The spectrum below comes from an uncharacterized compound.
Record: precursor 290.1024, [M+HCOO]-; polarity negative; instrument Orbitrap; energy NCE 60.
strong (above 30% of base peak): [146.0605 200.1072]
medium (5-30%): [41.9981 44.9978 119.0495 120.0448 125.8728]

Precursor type [M+HCOO]-; M(neutral) = 290.1024 - 44.9982 = 245.1042 Da.
We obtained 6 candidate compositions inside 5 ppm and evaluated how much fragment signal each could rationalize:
C8H16N5O2P +0.1 ppm, 95%
C7H12FN7O2 +2.2 ppm, 95%
C14H15NO3 -4.1 ppm, 95%
Result: C14H15NO3 (-4.1 ppm, RDBE 8). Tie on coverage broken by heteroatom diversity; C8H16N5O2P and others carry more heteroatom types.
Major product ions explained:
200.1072 C13H14NO-, loss of C2H2O4
146.0605 C9H8NO-, loss of C6H8O4
120.0448 C7H6NO-, loss of C8H10O4
44.9978 CHO2-, loss of C14H15NO3
41.9981 CNO-, loss of C14H16O4; cyanate
Observed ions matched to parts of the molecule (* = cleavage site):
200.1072 *c1cccc(C(=O)NC2CC=CCC2)c1
120.0448 *NC(=O)c1cccc(*)c1
Compound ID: 3-[(cyclohex-3-en-1-yl)carbamoyl]benzoic acid; molecular formula C14H15NO3; SMILES O=C(O)c1cccc(C(=O)NC2CC=CCC2)c1
Heads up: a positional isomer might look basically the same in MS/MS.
